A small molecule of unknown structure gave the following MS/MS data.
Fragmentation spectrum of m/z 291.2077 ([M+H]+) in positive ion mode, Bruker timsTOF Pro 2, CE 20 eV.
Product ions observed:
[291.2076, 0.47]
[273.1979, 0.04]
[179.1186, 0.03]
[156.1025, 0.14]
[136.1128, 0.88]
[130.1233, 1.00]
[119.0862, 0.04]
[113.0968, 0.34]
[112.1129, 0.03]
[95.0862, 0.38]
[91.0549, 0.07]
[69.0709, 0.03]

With [M+H]+ as the ion type, we get M = 291.2077 - 1.0073 = 290.2004.
The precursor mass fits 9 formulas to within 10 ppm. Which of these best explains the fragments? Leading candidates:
C14H27FN2O3 -0.5 ppm, 65%
C17H26N2O2 +3.4 ppm, 99%
C14H30N2O2S -8.2 ppm, 64%
C10H23FN8O +8.7 ppm, 88%
The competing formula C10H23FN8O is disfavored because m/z 273.1979, explained by C17H26N2O2 as C17H25N2O+, is not a subformula ion of it.
Fragment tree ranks C17H26N2O2 first (+3.4 ppm, RDBE 6).
So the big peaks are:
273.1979 C17H25N2O+, loss of water (H2O)
179.1186 C10H15N2O+, loss of C7H12O
156.1025 C8H14NO2+, loss of C9H13N
136.1128 C9H14N+, loss of C8H13NO2
130.1233 C7H16NO+, loss of C10H11NO
119.0862 C9H11+, loss of C8H16N2O2
113.0968 C7H13O+, loss of C10H14N2O
95.0862 C7H11+, loss of C10H16N2O2
91.0549 C7H7+, loss of C10H20N2O2; benzyl/tropylium
Our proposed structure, CC1CC(CNC(=O)NCCCc2ccccc2)CCO1, matches the formula C17H26N2O2.
